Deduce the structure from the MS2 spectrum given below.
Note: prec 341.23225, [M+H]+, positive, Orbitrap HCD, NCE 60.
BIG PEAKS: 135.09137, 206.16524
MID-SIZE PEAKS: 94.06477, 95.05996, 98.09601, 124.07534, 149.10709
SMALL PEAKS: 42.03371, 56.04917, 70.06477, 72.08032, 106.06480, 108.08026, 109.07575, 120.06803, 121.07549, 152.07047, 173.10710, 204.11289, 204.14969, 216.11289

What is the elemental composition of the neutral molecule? C20H28N4O. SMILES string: C1CN(C(CC)C(=O)Nc2ccc(C)cc2)CCC1c1ccn(C)n1.
